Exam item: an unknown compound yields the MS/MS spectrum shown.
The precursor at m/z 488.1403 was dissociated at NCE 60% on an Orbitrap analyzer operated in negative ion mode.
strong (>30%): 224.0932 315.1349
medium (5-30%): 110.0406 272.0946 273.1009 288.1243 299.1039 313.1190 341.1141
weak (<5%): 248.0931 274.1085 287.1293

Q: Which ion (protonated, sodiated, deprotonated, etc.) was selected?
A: [M+Cl]-
Q: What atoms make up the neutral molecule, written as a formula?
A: C25H20FN7O
Q: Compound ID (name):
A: SP-96
Q: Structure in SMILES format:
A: c1c(NC(=O)Nc2cccc(F)c2)cccc1Nc1ncnc2cc(-c3cnn(C)c3)ccc12
